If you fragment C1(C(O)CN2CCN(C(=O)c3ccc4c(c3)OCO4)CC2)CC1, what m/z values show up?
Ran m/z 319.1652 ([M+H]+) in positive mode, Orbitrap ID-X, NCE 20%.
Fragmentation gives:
149.023  82 (C8H5O3+)
153.138  20 (C9H17N2+)
192.066  3 (C10H10NO3+)
301.155  100 (C17H21N2O3+)
319.165  86 (C17H23N2O4+)
